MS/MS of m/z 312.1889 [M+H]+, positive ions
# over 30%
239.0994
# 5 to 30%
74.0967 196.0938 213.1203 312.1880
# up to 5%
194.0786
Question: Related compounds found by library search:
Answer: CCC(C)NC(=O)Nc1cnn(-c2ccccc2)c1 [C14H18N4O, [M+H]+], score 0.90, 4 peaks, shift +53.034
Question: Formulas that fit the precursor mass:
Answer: C11H29N5OS2 (+0.9 ppm), C16H23F2N3O (+2.3 ppm), C16H26FN3S (-4.9 ppm), C13H30ClN3OS (+5.8 ppm), C9H26N7O3P (-5.9 ppm); 18 CHNOPSFCl formulas within 10 ppm
Question: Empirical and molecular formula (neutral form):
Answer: C16H23F2N3O
Question: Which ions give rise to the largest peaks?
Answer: 239.0994 C12H13F2N2O+; 213.1203 C11H15F2N2+; 196.0938 C11H12F2N+; 74.0967 C4H12N+
Question: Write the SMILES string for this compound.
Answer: CCC(C)NC(=O)NCC1CCN(c2ccc(F)c(F)c2)C1
Question: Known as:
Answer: 3-(butan-2-yl)-1-{[1-(3,4-difluorophenyl)pyrrolidin-3-yl]methyl}urea
Question: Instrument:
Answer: Bruker timsTOF Pro 2
Question: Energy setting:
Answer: 20 eV
Question: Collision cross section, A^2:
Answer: 172.4
